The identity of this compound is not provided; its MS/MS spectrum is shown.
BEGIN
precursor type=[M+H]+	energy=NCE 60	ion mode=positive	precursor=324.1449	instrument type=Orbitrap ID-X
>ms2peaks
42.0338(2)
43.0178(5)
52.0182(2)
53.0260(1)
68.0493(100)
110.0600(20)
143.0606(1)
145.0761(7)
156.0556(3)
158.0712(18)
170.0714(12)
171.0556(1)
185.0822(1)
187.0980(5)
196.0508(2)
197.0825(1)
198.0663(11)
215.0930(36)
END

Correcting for [M+H]+, the parent compound comes out at 324.1449 - 1.0073 = 323.1376 Da.
How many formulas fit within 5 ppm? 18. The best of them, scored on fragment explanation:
C9H21N7O4S +0.2 ppm, 87%
C12H18ClN9 +0.8 ppm, 89%
C13H22FNO7 -1.3 ppm, 74%
C17H17N5O2 -1.9 ppm, 100%
C9H19ClFN9O -2.7 ppm, 87%
Checked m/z 110.0600 again - fits C6H8NO+ under C17H17N5O2, nothing fits under C12H18ClN9.
The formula C17H17N5O2 best accounts for the observed fragments, at -1.9 ppm and RDBE 12.
Key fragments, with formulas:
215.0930 C11H11N4O+, loss of C6H7NO
198.0663 C11H8N3O+, loss of C6H10N2O
170.0714 C10H8N3+, loss of C7H10N2O2
158.0712 C9H8N3+, loss of C8H10N2O2
145.0761 C9H9N2+, loss of C8H9N3O2
110.0600 C6H8NO+, loss of C11H10N4O
68.0493 C4H6N+, loss of C13H12N4O2
Verdict: Cc1noc(C)c1CN1CC(O)=C(c2nc3ccccc3[nH]2)C1=N (formula C17H17N5O2).
